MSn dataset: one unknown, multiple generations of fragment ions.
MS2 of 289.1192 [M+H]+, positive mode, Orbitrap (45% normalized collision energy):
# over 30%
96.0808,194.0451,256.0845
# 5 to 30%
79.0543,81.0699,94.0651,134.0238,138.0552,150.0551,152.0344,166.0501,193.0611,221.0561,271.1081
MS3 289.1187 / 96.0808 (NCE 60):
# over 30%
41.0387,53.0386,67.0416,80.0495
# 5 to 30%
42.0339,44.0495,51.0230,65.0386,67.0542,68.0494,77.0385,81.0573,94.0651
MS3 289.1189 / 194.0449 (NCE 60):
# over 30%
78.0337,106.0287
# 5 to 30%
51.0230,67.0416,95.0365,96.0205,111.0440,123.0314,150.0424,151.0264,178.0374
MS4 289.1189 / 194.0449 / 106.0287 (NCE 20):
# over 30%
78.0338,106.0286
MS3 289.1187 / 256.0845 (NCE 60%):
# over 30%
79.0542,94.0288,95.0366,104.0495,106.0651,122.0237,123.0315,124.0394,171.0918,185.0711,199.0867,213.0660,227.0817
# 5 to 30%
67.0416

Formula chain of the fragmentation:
C15H17N2O4+, minus C9H7NO4 gives C6H10N+
C15H17N2O4+, minus C6H9N gives C9H8NO4+, minus C3H4O3 gives C6H4NO+
C15H17N2O4+, minus CH5O gives C14H12N2O3+
- Neutral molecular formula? C15H16N2O4
- NP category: Alkaloids > Anthranilic acid alkaloids > Benzodiazepine alkaloids
- Putative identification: Oxotomaymycin
- Structure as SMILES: CC=C1CC2C(=O)Nc3cc(O)c(OC)cc3C(=O)N2C1
